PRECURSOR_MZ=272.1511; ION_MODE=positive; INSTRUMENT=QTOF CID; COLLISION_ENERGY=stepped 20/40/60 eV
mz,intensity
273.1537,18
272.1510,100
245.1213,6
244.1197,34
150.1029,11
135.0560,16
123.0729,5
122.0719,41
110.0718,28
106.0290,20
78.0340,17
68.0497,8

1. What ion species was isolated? [M+H]+
2. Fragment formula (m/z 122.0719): C6H8N3+
3. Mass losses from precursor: C2H4 (ethylene) to 244.1197
4. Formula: C14H17N5O
5. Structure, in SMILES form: Cn1c(CNC(=O)c2ccncc2)nnc1C1CCC1
